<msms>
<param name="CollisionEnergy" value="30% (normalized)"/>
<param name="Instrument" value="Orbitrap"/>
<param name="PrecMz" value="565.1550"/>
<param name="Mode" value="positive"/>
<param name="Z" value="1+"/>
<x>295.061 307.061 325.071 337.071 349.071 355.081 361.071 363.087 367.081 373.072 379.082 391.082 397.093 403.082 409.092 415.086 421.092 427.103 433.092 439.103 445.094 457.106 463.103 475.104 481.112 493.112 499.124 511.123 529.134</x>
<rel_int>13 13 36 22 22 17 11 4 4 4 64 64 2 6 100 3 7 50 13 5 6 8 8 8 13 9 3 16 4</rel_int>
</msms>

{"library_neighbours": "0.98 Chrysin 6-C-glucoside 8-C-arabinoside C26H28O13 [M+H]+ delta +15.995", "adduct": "[M+H]+", "candidate_formulas": "C26H28O14 (-0.3 ppm), C20H33Cl2F3N6OS2 (-1.6 ppm), C21H31F3O12S (-2.0 ppm), C18H38Cl2F3N4O2PS2 (-4.6 ppm); 390 CHNOPSFCl formulas within 5 ppm", "formula": "C26H28O14", "fragments": "427.103 C22H19O9+, 409.092 C22H17O8+, 391.082 C22H15O7+, 379.082 C21H15O7+, 355.081 C19H15O7+, 349.071 C20H13O6+, 337.071 C19H13O6+, 325.071 C18H13O6+", "class": "Flavonoids / Flavonoid glycosides", "np_class": "Shikimates and Phenylpropanoids / Flavonoids", "name": "Schaftoside", "smiles": "O=c1cc(-c2ccc(O)cc2)oc2c(C3OCC(O)C(O)C3O)c(O)c(C3OC(CO)C(O)C(O)C3O)c(O)c12", "reported_from": "Passiflora incarnata, Vitex polygama, Vitex lucens, Viola philippica, among others"}
